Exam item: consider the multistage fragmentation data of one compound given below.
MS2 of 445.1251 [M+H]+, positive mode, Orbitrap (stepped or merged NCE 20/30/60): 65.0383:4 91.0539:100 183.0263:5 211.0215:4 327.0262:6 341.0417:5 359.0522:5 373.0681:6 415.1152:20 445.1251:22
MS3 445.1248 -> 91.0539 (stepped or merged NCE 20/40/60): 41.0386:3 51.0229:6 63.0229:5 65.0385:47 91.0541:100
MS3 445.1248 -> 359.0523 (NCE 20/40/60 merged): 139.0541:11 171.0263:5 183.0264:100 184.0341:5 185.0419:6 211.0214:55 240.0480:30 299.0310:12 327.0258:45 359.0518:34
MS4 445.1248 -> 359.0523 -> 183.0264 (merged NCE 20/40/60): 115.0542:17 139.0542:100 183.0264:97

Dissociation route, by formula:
C22H25N2O4S2+ -(C15H18N2O4S2)-> C7H7+
C22H25N2O4S2+ -(C5H10O)-> C17H15N2O3S2+
Q: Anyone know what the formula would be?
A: C22H24N2O4S2
Q: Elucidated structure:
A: n1c(SCC(=O)OC)n(Cc2ccccc2)c(=O)c2c3c(sc12)COC(C)(CC)C3
